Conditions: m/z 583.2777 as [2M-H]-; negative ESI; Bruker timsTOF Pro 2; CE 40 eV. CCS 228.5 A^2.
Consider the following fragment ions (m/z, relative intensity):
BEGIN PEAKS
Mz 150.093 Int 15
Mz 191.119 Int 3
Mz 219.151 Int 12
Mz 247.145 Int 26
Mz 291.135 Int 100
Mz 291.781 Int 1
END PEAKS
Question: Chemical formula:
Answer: C15H20N2O4
Question: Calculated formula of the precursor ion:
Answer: C30H39N4O8-
Question: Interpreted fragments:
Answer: 291.135 C15H19N2O4-, 247.145 C14H19N2O2-, 219.151 C13H19N2O-, 150.093 C9H12NO-
Question: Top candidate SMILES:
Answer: CC(C)Cc1cc(C(=O)N2CCCC2C(=O)O)cc(O)n1
